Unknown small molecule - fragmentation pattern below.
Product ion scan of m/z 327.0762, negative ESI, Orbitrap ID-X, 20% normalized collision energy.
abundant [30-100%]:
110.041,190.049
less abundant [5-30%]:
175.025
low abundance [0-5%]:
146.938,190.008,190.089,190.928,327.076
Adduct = [M-H]-
Neutral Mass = 328.0835
Precursor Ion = C15H11F4N2O2-
Fragments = 190.049 C8H7F3NO-, 175.025 C7H4F3NO-, 110.041 C6H5FN-
Formula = C15H12F4N2O2
Rdbe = 9
Groups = methoxy; urea; benzene ring; trifluoromethyl; aryl fluoride
Smiles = COc1ccc(C(F)(F)F)cc1NC(=O)Nc1ccccc1F
